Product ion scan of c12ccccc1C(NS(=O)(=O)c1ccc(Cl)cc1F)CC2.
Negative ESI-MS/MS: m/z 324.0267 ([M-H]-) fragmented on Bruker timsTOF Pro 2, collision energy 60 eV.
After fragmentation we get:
mz,intensity
128.992,746
111.002,79
108.987,999
77.966,97
77.042,124
77.039,104
CCS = 170.1
